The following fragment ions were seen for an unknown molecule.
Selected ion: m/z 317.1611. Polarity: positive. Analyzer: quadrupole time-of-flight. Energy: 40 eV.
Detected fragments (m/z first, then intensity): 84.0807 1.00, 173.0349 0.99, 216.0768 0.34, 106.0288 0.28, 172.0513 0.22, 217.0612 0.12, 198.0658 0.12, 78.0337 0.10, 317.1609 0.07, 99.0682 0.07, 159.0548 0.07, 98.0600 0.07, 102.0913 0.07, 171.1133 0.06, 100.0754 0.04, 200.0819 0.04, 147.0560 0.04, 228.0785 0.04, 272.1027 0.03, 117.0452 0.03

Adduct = [M+H]+
Neutral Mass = 316.1535
Precursor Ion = C16H21N4O3+
Diagnostic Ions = 100.0754 = methylene-morpholinium
Formula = C16H20N4O3
Smiles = CN(C)CC1CN(C(=O)c2cc(-c3ccncc3)on2)CCO1
